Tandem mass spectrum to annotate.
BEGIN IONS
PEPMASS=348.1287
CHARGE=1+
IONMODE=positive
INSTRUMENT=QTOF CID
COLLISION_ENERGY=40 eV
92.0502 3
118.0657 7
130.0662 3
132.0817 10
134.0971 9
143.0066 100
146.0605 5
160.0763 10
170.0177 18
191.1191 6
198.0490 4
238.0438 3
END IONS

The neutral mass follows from [M+H]+ as 348.1287 - 1.0073 = 347.1214 Da.
Filtering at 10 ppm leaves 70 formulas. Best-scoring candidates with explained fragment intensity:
C13H16F3N5O3 +2.6 ppm, 100%
C18H19ClFN3O +3.9 ppm, 100%
C15H17N5O5 -4.5 ppm, 100%
C11H21N7O2S2 +4.6 ppm, 100%
Spectrum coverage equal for C18H19ClFN3O and C15H17N5O5. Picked C18H19ClFN3O, +3.9 ppm, RDBE 10.
Peak-by-peak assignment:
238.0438 C12H10ClFNO+, loss of C6H10N2
198.0490 C10H10ClFN+, loss of C8H10N2O
170.0177 C8H6ClFN+, loss of C10H14N2O
160.0763 C10H10NO+, loss of C8H10ClFN2
146.0605 C9H8NO+, loss of C9H12ClFN2
143.0066 C7H5ClF+, loss of C11H15N3O
118.0657 C8H8N+, loss of C10H12ClFN2O
Structure: CN1C(=O)CC(CNCc2ccc(Cl)c(F)c2)C1c1cccnc1 (C18H19ClFN3O).
